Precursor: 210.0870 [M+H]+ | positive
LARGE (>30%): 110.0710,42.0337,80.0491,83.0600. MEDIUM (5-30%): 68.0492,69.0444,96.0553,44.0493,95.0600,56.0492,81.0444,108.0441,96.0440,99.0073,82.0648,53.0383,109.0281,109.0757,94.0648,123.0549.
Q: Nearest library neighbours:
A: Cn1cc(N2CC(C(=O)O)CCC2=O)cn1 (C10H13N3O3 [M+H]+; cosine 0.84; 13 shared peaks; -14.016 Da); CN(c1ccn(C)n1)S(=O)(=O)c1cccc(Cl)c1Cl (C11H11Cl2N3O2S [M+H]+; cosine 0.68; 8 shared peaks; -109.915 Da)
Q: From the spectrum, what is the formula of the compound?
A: C9H11N3O3
Q: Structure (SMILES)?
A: Cn1cc(N2CC(C(=O)O)CC2=O)cn1
Q: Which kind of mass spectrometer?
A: Orbitrap ID-X
Q: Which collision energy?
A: 60% (normalized)
